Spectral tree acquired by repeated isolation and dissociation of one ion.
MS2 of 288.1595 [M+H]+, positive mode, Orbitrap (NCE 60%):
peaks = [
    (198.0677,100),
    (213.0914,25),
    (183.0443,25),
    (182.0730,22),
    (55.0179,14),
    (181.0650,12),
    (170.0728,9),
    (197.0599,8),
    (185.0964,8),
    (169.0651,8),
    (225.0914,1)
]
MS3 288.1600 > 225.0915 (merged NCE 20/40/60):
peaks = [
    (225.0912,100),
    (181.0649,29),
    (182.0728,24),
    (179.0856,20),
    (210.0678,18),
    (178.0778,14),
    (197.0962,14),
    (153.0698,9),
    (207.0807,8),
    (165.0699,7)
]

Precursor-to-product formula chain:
C17H22NO3+ -(C2H9NO)-> C15H13O2+
Give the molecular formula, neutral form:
C17H21NO3
Biosynthesis-based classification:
Alkaloids; Tyrosine alkaloids; Amarylidaceae alkaloids
Compound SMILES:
COc1ccc2c3c1OC1CC(O)C=CC31CCN(C)C2
Annotated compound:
galanthamine
Natural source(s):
Narcissus confusus, Lycoris sanguinea, Lycoris radiata, among others
